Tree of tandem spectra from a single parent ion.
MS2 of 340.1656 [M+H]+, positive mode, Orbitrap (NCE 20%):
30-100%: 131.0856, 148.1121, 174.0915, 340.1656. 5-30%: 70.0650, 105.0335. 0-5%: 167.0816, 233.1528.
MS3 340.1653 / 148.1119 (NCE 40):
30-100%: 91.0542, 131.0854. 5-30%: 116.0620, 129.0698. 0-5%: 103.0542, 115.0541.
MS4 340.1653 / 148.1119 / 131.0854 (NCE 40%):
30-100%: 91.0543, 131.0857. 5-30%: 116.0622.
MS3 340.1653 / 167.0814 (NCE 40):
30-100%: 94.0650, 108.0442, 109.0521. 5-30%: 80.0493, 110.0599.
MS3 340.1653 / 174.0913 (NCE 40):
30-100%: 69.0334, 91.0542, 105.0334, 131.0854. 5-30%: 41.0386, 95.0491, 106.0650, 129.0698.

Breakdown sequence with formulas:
C19H22N3O3+, minus C9H8N2O3 gives C10H14N+, minus H3N gives C10H11+
C19H22N3O3+, minus C11H11NO gives C8H11N2O2+
C19H22N3O3+, minus C8H10N2O2 gives C11H12NO+
{"formula": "C19H21N3O3", "smiles": "NC(=O)COc1ccc(NC(=O)N2CCCC2c2ccccc2)cc1"}
